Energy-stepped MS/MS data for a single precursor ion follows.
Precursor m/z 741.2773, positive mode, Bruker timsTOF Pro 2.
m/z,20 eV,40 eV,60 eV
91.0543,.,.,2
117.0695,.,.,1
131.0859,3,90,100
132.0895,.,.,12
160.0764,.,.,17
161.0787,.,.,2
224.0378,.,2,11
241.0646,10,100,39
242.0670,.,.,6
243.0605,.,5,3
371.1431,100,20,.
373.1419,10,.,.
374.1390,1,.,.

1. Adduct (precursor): [2M+H]+
2. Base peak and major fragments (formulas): 224.0378 C10H10NO3S+; 160.0764 C10H10NO+; 131.0859 C10H11+
3. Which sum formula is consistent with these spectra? C20H22N2O3S
4. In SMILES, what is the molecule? Cc1cccc2c1CCC2NC(=O)c1cc2c(c(S(N)(=O)=O)c1)CCC2
